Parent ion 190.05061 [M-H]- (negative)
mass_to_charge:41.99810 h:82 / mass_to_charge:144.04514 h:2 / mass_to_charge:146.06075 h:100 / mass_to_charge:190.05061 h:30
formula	C10H9NO3
fragments	146.06075 C9H8NO-; 41.99810 CNO-
diagnostic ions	41.99810 = cyanate
groups	carboxylic acid; lactam; benzene ring
smiles	O=C(O)CC1NC(=O)c2ccccc21
instrument	Orbitrap ID-X
collision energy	NCE 20/30/60 merged
